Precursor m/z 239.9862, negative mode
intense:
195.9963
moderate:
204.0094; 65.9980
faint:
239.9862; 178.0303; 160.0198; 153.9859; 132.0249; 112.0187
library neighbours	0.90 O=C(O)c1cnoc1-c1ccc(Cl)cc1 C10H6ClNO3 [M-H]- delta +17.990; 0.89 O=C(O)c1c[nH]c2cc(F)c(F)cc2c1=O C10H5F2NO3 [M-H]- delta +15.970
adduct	[M-H]-
neutral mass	240.9942
candidate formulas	C13H4ClNO2 (+1.7 ppm), C8H7ClF3NS (-2.1 ppm), C10H5ClFNO3 (-3.0 ppm), C5H8ClN3O4S (+4.4 ppm); 11 CHNOPSFCl formulas within 5 ppm
formula	C10H5ClFNO3
fragments	204.0094 C10H3FNO3-; 195.9963 C9H4ClFNO-; 65.9980 C3NO-
smiles	O=C(O)c1cnoc1-c1ccc(F)cc1Cl
instrument	Orbitrap ID-X
collision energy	merged NCE 15/20/60
